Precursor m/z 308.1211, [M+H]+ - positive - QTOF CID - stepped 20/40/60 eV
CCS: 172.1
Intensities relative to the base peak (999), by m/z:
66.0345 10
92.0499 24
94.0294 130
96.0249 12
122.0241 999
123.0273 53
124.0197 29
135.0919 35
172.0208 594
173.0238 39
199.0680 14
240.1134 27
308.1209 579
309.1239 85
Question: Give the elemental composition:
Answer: C15H15F2N3O2
Question: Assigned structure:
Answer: CCN(Cc1ccccn1)C(=O)c1ccc(OC(F)F)nc1
